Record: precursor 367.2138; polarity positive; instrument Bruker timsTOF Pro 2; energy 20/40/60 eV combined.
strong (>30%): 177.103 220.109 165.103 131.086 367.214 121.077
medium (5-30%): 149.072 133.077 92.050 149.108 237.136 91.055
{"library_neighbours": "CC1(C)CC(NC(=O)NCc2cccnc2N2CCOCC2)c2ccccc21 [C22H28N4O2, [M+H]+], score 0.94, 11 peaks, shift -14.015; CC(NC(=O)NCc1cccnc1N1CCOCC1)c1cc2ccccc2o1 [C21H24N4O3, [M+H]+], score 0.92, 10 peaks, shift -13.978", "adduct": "[M+H]+", "candidate_formulas": "C21H26N4O2 (+2.6 ppm), C17H31FO7 (+3.1 ppm), C16H32FN2O4P (-5.0 ppm); 41 CHNOPSFCl formulas within 10 ppm", "formula": "C21H26N4O2", "fragments": "220.109 C11H14N3O2+; 177.103 C10H13N2O+; 165.103 C9H13N2O+", "diagnostic_ions": "91.055 = benzyl/tropylium", "smiles": "O=C(NCc1cccnc1N1CCOCC1)NC1CCCc2ccccc21"}
